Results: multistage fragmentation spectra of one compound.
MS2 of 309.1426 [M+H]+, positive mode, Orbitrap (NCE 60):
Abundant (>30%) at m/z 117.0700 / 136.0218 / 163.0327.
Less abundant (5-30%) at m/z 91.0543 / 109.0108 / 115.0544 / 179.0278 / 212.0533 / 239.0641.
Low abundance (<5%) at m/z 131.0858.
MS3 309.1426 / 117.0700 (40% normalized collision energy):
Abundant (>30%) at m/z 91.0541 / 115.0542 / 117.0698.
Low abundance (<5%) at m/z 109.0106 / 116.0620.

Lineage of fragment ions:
C19H21N2S+, minus C10H12N2S gives C9H9+
formula	C19H20N2S
smiles	CC(C)C1CN2C(=NC1c1ccccc1)Sc1ccccc12
